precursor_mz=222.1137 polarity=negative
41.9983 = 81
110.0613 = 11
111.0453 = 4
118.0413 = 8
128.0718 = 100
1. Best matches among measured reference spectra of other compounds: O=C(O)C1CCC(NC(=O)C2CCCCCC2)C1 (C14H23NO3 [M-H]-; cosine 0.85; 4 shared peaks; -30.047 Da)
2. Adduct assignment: [M-H]-
3. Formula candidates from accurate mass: C12H17NO3 (+0.6 ppm), C10H19F2NS (+1.6 ppm), C7H18ClN5O (+4.4 ppm), C9H18FNO4 (-4.5 ppm)
4. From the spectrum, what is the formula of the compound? C12H17NO3
5. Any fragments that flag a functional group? 41.9983 = cyanate
6. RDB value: 5
7. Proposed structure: O=C(O)C1CCC(NC(=O)C2CC=CC2)C1
8. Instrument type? Orbitrap ID-X
9. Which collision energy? NCE 60
